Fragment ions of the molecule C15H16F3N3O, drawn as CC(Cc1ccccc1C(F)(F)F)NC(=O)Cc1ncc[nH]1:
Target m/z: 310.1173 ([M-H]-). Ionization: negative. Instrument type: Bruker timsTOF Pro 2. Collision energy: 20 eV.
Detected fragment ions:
124.052 100
150.068 6
159.043 17
310.117 15
Ion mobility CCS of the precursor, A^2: 164.1
